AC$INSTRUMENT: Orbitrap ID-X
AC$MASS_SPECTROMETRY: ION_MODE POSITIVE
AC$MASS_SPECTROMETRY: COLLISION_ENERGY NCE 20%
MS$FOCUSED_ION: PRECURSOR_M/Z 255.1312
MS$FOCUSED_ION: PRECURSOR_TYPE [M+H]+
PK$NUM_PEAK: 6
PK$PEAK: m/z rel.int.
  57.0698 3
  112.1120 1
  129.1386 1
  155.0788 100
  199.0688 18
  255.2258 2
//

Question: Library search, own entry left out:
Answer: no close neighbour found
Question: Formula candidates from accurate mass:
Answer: C8H14N8O2 (-0.2 ppm), C10H17F3N2O2 (-1.1 ppm), C13H16F2N2O (+3.4 ppm); 7 CHNOPSFCl formulas within 5 ppm
Question: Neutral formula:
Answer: C10H17F3N2O2
Question: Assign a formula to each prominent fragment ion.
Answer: 199.0688 C6H10F3N2O2+, 155.0788 C5H10F3N2+
Question: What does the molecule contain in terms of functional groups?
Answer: secondary amine; carbamate; piperazine; trifluoromethyl
Question: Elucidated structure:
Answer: CC(C)(C)OC(=O)N1CCNC(C(F)(F)F)C1
